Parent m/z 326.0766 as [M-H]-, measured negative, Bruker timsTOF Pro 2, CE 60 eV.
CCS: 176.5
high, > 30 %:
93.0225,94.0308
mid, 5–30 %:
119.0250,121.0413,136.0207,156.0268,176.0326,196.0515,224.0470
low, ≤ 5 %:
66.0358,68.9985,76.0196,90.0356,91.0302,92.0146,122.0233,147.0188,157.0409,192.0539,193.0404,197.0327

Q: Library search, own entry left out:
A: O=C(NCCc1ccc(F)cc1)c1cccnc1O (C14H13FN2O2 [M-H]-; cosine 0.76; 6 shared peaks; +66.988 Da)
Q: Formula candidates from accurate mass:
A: C11H13F4N3O4 (-1.0 ppm), C9H18N3O8P (+2.2 ppm), C14H12F3N3O3 (+2.4 ppm), C16H19ClFNOS (-6.5 ppm), C11H21NO6S2 (+8.7 ppm); 72 CHNOPSFCl formulas within 10 ppm
Q: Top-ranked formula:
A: C14H12F3N3O3
Q: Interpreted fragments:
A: 224.0470 C12H6N3O2-; 196.0515 C11H6N3O-; 136.0207 C7H3FNO-; 119.0250 C6H3N2O-; 93.0225 C5H3NO-
Q: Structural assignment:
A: O=C(NCc1ccnc(OCC(F)(F)F)c1)c1cccnc1O
Q: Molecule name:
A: 2-hydroxy-N-{[2-(2,2,2-trifluoroethoxy)pyridin-4-yl]methyl}pyridine-3-carboxamide
